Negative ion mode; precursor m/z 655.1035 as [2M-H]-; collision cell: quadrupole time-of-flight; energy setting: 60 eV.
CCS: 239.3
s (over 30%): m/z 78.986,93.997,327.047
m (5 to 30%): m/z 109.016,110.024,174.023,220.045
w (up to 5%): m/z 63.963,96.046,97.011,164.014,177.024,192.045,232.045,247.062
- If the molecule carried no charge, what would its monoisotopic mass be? 328.0551
- What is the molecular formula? C13H16N2O4S2
- What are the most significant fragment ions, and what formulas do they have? 232.045 C12H10NO2S-; 174.023 C6H8NO3S-; 110.024 C5H4NO2-; 97.011 C5H5S-; 96.046 C5H6NO-; 93.997 CH4NO2S-; 78.986 CH3O2S-; 63.963 O2S-
- What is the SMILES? Cc1ccsc1CNC(=O)c1ccc(CNS(C)(=O)=O)o1
- Which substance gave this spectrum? 5-(methanesulfonamidomethyl)-N-[(3-methylthiophen-2-yl)methyl]furan-2-carboxamide
